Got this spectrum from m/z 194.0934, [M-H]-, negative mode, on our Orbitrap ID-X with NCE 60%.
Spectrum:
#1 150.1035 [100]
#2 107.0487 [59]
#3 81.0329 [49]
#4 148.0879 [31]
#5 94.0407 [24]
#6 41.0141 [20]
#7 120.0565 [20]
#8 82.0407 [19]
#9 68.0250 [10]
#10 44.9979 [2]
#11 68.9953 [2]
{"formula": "C9H13N3O2", "groups": "carboxylic acid", "smiles": "n1cnc(C2CCC(C(=O)O)CC2)[nH]1"}
